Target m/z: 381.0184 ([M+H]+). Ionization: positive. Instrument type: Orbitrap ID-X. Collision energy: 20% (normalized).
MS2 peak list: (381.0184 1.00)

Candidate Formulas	C16H8ClF3N4S (+0.2 ppm), C12H14Cl2N4O4S (-0.4 ppm), C14H7F3N6S2 (-3.8 ppm), C21H4F4O3 (+3.9 ppm), C14H12F3O5PS (+4.2 ppm); 107 CHNOPSFCl formulas within 5 ppm
Formula	C16H8ClF3N4S
